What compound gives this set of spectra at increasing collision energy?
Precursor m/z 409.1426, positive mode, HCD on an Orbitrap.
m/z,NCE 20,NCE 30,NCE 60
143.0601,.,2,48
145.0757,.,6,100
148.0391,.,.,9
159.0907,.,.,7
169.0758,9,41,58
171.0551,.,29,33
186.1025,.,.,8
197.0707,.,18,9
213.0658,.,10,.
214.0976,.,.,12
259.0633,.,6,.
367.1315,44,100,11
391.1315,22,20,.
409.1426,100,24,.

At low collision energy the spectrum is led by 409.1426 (C22H22ClN4O2+); at high energy, 145.0757 (C9H9N2+) takes over.
Adduct: [M+H]+
Fragments: 391.1315 C22H20ClN4O+; 367.1315 C20H20ClN4O+; 214.0976 C12H12N3O+; 213.0658 C12H9N2O2+; 197.0707 C12H9N2O+; 171.0551 C10H7N2O+; 169.0758 C11H9N2+; 145.0757 C9H9N2+
Formula: C22H21ClN4O2
Smiles: CC(=O)Nc1cccc2c(C(=O)N3CCN(c4ccccc4Cl)CC3)ccnc12
Name: N-{4-[4-(2-CHLOROPHENYL)PIPERAZINE-1-CARBONYL]QUINOLIN-8-YL}ACETAMIDE
